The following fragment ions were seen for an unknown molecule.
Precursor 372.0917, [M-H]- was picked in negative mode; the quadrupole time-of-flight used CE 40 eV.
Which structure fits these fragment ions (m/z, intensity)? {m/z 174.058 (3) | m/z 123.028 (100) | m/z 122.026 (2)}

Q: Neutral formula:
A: C19H19NO5S
Q: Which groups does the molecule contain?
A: ester, amide, benzene ring, thiophene
Q: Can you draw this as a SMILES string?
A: CC(OC(=O)c1cc2c(s1)CCC2)C(=O)Nc1ccc2c(c1)OCCO2
